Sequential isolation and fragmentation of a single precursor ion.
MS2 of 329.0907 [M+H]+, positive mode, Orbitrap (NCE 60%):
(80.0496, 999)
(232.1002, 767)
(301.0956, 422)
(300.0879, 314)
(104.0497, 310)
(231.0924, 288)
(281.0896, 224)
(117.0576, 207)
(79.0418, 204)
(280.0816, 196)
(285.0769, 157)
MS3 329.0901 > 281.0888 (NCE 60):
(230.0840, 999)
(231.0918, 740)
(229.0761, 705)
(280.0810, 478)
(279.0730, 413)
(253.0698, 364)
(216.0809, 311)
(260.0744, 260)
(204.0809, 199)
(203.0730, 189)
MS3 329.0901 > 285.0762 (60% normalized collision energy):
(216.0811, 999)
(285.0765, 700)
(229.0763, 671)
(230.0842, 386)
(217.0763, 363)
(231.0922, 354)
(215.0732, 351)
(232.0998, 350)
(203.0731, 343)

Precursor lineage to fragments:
C18H12F3N2O+ -(CHFO)-> C17H11F2N2+
C18H12F3N2O+ -(CH2NO)-> C17H10F3N+
FORMULA: C18H11F3N2O
SMILES: c1cnccc1C(=O)C=Cc1ccc2ccc(C(F)(F)F)cc2n1
